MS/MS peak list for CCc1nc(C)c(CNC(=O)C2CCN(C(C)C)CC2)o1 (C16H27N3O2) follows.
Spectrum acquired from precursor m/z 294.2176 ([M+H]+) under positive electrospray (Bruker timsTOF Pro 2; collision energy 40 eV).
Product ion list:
84.0816 = 0.05 C5H10N+, 94.0660 = 0.03 C6H8N+, 112.0765 = 0.11 C6H10NO+, 124.0762 = 1.00 C7H10NO+, 126.1285 = 0.04 C8H16N+, 154.1233 = 0.24 C9H16NO+
